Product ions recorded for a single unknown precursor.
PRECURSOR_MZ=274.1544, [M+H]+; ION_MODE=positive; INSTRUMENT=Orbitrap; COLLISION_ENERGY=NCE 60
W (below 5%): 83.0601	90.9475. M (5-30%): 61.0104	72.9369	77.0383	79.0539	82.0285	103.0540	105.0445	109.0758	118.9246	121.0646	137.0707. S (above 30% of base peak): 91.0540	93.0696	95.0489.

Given [M+H]+, one obtains M = 274.1544 - 1.0073 = 273.1471 Da.
At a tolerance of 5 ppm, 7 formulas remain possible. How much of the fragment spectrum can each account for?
C10H20ClN7 +0.9 ppm, 63%
C15H19N3O2 -2.2 ppm, 93%
C8H16FN9O +3.4 ppm, 93%
Rather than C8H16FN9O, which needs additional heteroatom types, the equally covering C15H19N3O2 is selected (-2.2 ppm, RDBE 8).
Fragment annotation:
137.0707 C7H9N2O+, loss of C8H11NO
121.0646 C8H9O+, loss of C7H11N3O
93.0696 C7H9+, loss of C8H11N3O2
91.0540 C7H7+, loss of C8H13N3O2; benzyl/tropylium
77.0383 C6H5+, loss of C9H15N3O2; phenyl
Bond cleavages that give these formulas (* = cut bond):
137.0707 *C(=O)c1cn(C)nc1CC
121.0646 *Cc1ccc(CO)cc1
77.0383 *c1ccc(*)cc1
So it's CCc1nn(C)cc1C(=O)NCc1ccc(CO)cc1, which fits C15H19N3O2.
